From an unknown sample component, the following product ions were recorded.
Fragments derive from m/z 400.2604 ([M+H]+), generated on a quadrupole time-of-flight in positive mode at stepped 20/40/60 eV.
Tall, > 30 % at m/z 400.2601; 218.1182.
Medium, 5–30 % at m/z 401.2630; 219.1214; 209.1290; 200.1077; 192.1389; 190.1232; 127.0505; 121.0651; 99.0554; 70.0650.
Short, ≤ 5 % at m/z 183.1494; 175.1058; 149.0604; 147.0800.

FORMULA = C23H33N3O3
SMILES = C1CC(Cc2cccc(OC)c2)N(C(=O)NC2CCN(C3CCCCC3)C2=O)C1
NAME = N-(1-cyclohexyl-2-oxopyrrolidin-3-yl)-2-[(3-methoxyphenyl)methyl]pyrrolidine-1-carboxamide
